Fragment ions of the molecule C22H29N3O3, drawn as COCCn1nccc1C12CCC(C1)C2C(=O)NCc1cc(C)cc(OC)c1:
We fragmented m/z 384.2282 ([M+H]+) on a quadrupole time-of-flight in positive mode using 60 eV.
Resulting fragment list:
77.0393 13 C6H5+
79.0549 15 C6H7+
91.0550 18 C7H7+
103.0551 13 C8H7+
105.0705 24 C8H9+
119.0609 6 C7H7N2+
120.0579 5
130.0663 5 C9H8N+
131.0606 3 C8H7N2+
132.0738 5
133.0769 8 C8H9N2+
135.0810 100 C9H11O+
145.0765 4 C9H9N2+
157.0765 4 C10H9N2+
158.0843 3 C10H10N2+
159.0919 5 C10H11N2+
